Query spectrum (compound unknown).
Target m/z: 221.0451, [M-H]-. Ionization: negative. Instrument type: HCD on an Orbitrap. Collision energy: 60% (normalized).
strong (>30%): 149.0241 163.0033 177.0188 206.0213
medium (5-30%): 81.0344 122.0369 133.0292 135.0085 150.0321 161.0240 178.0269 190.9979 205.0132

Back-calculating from [M-H]-, 221.0451 + 1.0073 yields a neutral mass of 222.0524 Da.
5 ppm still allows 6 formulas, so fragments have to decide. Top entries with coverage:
C9H12F2O2S -1.0 ppm, 97%
C6H11ClN4O3 +1.8 ppm, 96%
C11H10O5 -2.0 ppm, 100%
C7H6F4N4 -2.2 ppm, 14%
C12H11FOS +4.1 ppm, 3%
Fragment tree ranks C11H10O5 first (-2.0 ppm, RDBE 7).
My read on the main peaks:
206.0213 C10H6O5-, loss of a methyl radical (CH3)
177.0188 C9H5O4-, loss of C2H4O
163.0033 C8H3O4-, loss of C3H6O
161.0240 C9H5O3-, loss of C2H4O2
149.0241 C8H5O3-, loss of C3H4O2
Fragment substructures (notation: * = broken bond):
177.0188 *c1cc2cc(O)c(*)c(O)c2c(=O)o1
List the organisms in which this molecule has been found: Streptomyces mobaraensis
Everything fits Reticulol, C11H10O5, SMILES Cc1cc2cc(O)c(OC)c(O)c2c(=O)o1.
